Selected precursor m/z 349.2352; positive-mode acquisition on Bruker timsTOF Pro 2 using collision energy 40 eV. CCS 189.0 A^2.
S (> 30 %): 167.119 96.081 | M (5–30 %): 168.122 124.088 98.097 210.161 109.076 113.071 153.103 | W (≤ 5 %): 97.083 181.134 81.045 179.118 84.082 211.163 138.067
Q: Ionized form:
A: [M+H]+
Q: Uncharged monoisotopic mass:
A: 348.2274
Q: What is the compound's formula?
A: C17H28N6O2
Q: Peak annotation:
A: 167.119 C9H15N2O+, 124.088 C6H10N3+, 96.081 C6H10N+
Q: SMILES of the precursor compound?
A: CCN1CCN(C2CCN(CC(=O)Nc3cc(C)nn3C)CC2)C1=O
